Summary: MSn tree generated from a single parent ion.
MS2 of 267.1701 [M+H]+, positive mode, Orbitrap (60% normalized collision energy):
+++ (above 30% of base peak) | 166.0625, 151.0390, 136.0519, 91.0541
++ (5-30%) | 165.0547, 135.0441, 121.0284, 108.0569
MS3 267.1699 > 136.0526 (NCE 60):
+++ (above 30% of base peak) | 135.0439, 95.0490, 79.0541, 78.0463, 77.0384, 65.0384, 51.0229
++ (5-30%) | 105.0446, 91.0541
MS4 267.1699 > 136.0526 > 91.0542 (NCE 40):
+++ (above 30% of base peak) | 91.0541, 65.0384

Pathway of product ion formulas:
C14H23N2O3+ -(C6H15N2O)-> C8H8O2+ -(CHO2)-> C7H7+
Which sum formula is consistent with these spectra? C14H22N2O3. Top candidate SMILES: COc1ccc(CN2CCNCC2)c(OC)c1OC. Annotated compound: Trimetazidine.
